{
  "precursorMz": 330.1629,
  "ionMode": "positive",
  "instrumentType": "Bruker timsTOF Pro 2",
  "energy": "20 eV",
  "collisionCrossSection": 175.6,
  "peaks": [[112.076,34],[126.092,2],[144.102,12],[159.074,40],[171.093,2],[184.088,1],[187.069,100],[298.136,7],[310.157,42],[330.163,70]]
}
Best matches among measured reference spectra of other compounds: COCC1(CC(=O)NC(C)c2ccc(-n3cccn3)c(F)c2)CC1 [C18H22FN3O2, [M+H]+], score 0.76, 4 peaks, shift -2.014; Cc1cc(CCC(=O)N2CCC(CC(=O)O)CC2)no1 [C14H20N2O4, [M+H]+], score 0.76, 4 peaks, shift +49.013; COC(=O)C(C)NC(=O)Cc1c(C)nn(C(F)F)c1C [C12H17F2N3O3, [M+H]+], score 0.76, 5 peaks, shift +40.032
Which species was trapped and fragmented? [M+H]+
Neutral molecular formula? C15H21F2N3O3
Output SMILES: COC(=O)C1CCC(NC(=O)Cc2c(C)nn(C(F)F)c2C)C1
